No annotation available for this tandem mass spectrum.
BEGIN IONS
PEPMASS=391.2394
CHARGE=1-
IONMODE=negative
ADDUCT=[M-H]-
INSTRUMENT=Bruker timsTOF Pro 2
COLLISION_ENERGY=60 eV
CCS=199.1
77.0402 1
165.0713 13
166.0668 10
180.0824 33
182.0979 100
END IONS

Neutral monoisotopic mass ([M-H]-): 391.2394 + 1.0073 = 392.2467 Da
Taking C25H32N2O2 from the 37 candidates at 10 ppm (+0.8 ppm error, RDBE 11).
Subformula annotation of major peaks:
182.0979 C13H12N-, loss of C12H19NO2
180.0824 C13H10N-, loss of C12H21NO2
166.0668 C12H8N-, loss of C13H23NO2
165.0713 C13H9-, loss of C12H22N2O2
Fragment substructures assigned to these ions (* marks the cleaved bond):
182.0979 *Nc1ccccc1Cc1ccccc1
180.0824 *Nc1ccccc1Cc1ccccc1
165.0713 *c1ccccc1Cc1ccccc1
The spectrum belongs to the C25H32N2O2 compound CC(C)(C)NC(=O)CC1(C(=O)Nc2ccccc2Cc2ccccc2)CCCC1.
